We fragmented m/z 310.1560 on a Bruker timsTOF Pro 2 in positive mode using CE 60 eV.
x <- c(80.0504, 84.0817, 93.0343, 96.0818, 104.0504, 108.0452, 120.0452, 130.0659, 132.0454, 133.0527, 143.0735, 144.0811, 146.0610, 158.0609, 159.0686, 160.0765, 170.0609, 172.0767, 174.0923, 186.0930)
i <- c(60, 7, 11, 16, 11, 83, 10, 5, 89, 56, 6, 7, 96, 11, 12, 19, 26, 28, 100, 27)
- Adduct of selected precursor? [M+H]+
- Formula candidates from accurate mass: C10H21ClFN7O (+2.3 ppm), C17H24ClNO2 (-2.7 ppm), C18H19N3O2 (+3.2 ppm); 27 CHNOPSFCl formulas within 10 ppm
- MolecularFormula: C18H19N3O2
- Annotated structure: Oc1cccnc1CN1CCCC(c2nc3ccccc3o2)C1
